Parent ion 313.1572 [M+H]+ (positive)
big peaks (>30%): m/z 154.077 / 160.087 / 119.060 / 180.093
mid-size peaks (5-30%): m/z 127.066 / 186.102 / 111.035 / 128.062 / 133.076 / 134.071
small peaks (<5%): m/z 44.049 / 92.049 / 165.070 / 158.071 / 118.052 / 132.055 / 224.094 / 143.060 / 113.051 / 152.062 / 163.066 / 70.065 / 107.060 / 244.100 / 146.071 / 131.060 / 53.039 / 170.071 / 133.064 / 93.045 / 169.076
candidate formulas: C10H25ClN6OS (0.0 ppm), C16H17FN6 (+0.2 ppm), C8H21FN8O2S (+2.3 ppm); 19 CHNOPSFCl formulas within 5 ppm
formula: C16H17FN6
precursor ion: C16H18FN6+
fragments: 186.102 C11H12N3+, 180.093 C9H11FN3+, 160.087 C9H10N3+, 154.077 C7H9FN3+, 133.076 C8H9N2+, 128.062 C5H7FN3+, 119.060 C7H7N2+, 111.035 C5H4FN2+
smiles: Cc1ncnc(N2CCN(c3nc4ccccc4[nH]3)CC2)c1F
instrument: Orbitrap ID-X
collision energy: NCE 60%
